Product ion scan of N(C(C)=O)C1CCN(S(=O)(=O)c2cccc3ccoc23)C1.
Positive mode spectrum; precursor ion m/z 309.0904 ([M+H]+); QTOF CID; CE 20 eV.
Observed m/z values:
Large: [309.0902,267.0801]
Medium: [250.0535,180.9960]
Small: [149.0380]
Collision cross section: 161.3
